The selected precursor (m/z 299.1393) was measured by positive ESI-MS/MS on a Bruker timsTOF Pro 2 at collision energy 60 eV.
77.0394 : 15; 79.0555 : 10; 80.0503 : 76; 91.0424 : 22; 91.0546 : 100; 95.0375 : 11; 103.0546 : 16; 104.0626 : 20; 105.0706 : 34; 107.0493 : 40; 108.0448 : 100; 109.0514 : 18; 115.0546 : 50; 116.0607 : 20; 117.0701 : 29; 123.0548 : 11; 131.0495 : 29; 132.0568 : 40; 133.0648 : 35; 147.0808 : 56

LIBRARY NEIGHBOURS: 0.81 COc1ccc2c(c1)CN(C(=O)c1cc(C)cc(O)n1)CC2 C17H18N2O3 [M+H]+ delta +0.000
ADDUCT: [M+H]+
NEUTRAL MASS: 298.1317
FORMULA: C17H18N2O3
PRECURSOR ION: C17H19N2O3+
GROUPS: amide; methoxy; benzene ring; pyridine
SMILES: COc1ccc2c(c1)C(C(=O)NCc1ccc(O)nc1)CC2
NAME: N-[(6-hydroxypyridin-3-yl)methyl]-6-methoxy-2,3-dihydro-1H-indene-1-carboxamide
